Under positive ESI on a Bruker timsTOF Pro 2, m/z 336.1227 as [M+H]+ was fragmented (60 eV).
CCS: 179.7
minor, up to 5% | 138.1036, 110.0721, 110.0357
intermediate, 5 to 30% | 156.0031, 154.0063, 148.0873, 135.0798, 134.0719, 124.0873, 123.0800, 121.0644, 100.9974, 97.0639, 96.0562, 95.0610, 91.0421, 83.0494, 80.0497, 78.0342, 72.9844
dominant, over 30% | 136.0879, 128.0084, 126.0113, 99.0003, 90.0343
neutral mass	335.1149
candidate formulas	C12H18F5NO4 (-0.5 ppm), C15H18ClN5O2 (+1.6 ppm), C10H23F2N3O3S2 (+1.6 ppm), C12H19ClF5N3 (-10.0 ppm); 68 CHNOPSFCl formulas within 10 ppm
formula	C15H18ClN5O2
fragments	154.0063 C7H5ClNO+; 134.0719 C7H8N3+; 126.0113 C6H5ClN+; 96.0562 C4H6N3+; 91.0421 C6H5N+; 90.0343 C6H4N+; 83.0494 C5H7O+; 78.0342 C5H4N+
smiles	Cc1nnc(C2OCCC2CNC(=O)c2cncc(Cl)c2C)[nH]1
